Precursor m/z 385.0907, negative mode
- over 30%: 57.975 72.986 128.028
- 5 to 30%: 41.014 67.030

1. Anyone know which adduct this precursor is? [M+Cl]-
2. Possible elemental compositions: C16H19FN4O2S (+0.1 ppm), C11H20ClFN8S (+2.5 ppm), C14H24FN2O3PS (-4.7 ppm); 44 CHNOPSFCl formulas within 5 ppm
3. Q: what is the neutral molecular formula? C16H19FN4O2S
4. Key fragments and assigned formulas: 41.014 CHN2-
5. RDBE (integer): 9
6. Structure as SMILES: CCc1nnc(NC(=O)NC2(c3ccc(F)cc3)CCOCC2)s1
7. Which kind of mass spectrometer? Orbitrap ID-X
8. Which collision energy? NCE 60%
